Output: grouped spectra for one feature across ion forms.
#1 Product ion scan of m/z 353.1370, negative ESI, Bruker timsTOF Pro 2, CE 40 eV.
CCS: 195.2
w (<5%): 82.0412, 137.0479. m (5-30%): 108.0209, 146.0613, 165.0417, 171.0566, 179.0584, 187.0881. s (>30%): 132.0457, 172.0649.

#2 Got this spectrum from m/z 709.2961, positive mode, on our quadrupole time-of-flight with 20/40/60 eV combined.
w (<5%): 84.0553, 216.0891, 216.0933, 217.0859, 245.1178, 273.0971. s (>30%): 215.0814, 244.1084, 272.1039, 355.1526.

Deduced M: 354.1443 from 353.1370 as [M-H]-, 354.1444 from 709.2961 as [2M+H]+.
Q: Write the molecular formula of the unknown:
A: C17H18N6O3
Q: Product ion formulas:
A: from the [2M+H]+ precursor, 355.1526 C17H19N6O3+; 272.1039 C14H14N3O3+; 244.1084 C13H14N3O2+; 215.0814 C12H11N2O2+
Q: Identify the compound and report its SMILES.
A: COc1ccc(C)cc1-n1ccc(C(=O)NCC(=O)Nc2cn[nH]c2)n1
